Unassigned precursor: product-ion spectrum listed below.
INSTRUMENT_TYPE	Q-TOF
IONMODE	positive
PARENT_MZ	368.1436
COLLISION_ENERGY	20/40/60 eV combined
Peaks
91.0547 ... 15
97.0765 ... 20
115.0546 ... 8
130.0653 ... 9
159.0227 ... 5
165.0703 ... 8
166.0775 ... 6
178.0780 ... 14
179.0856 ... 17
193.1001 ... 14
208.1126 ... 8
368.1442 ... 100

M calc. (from [M+H]+): 368.1436 - 1.0073 = 367.1363 Da
formula_candidates=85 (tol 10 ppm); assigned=C20H21N3O2S; error=+2.4 ppm; rdbe=12
Fragments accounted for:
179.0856 C14H11+, loss of C6H11N3O2S
178.0780 C14H10+, loss of C6H12N3O2S
130.0653 C9H8N+, loss of C11H14N2O2S
97.0765 C5H9N2+, loss of C15H13NO2S
91.0547 C7H7+, loss of C13H15N3O2S; benzyl/tropylium
Putative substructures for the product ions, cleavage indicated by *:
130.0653 *C1CN(*)Cc2ccccc21
97.0765 *c1c(C)cnn1C
We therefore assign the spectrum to Cc1cnn(C)c1S(=O)(=O)N1Cc2ccccc2C(c2ccccc2)C1, a compound of formula C20H21N3O2S.
